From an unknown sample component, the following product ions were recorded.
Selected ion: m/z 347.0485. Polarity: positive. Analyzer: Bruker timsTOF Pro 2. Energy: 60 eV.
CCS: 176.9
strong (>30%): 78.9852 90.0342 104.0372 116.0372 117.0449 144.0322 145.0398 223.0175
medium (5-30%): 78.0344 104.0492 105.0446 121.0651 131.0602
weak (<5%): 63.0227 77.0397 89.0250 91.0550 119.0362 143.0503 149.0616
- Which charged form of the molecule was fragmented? [M+H]+
- Peak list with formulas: 145.0398 C8H5N2O+, 117.0449 C7H5N2+, 116.0372 C7H4N2+
- Identify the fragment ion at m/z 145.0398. C8H5N2O+
- State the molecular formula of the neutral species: C11H14N4O5S2
- Sum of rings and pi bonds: 7
- Which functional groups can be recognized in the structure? amide, sulfonamide, pyridine, imidazole
- In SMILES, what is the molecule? CS(=O)(=O)c1nc(C(=O)NCCS(N)(=O)=O)c2ccccn12
